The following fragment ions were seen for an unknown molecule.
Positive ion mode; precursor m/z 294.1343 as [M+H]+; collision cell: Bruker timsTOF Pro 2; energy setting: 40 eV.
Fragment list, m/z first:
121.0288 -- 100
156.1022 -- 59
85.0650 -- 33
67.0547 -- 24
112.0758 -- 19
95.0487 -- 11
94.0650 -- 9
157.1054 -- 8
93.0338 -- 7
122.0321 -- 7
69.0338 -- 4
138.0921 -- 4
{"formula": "C15H19NO5", "smiles": "O=C(O)c1ccc(OCCNC(=O)C2CCOCC2)cc1"}
